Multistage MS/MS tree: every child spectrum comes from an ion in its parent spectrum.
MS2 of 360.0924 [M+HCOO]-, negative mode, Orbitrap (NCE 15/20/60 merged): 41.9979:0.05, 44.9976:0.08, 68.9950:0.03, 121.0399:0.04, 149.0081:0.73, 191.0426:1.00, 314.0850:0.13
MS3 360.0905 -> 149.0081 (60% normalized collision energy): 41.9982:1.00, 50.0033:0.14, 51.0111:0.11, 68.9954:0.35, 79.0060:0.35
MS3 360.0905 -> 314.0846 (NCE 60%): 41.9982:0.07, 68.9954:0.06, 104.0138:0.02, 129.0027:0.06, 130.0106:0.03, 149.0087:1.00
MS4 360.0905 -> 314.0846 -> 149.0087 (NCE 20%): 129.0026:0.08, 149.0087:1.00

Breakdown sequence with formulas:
C13H13F3N5O4- -(CH2O2)-> C12H11F3N5O2-
{"formula": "C12H12F3N5O2", "smiles": "CC(C(=O)Nc1cnn(C)c1)n1nc(C(F)(F)F)ccc1=O"}
